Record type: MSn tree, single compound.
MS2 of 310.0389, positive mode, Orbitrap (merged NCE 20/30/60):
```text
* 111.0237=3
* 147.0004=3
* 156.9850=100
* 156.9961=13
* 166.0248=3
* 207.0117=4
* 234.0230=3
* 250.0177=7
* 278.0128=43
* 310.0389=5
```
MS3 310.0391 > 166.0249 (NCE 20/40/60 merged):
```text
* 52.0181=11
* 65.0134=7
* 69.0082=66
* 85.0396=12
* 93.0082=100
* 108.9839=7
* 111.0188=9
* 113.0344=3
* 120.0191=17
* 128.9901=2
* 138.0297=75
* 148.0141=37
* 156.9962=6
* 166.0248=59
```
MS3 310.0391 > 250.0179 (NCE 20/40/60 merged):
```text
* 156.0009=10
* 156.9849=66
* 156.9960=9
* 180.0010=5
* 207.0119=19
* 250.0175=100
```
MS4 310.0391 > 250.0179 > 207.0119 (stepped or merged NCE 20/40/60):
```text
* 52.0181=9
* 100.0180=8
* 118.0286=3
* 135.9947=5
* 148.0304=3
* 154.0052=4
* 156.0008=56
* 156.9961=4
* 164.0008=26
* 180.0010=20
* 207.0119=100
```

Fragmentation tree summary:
C13H10ClFN3O3+ -(C7H6ClF)-> C6H4N3O3+
C13H10ClFN3O3+ -(C2H4O2)-> C11H6ClFN3O+ -(CHNO)-> C10H5ClFN2+
{"adduct": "[M+H]+", "formula": "C13H9ClFN3O3", "smiles": "c1cnc(C(=O)OC)c(NC(=O)c2cc(Cl)ccc2F)n1"}
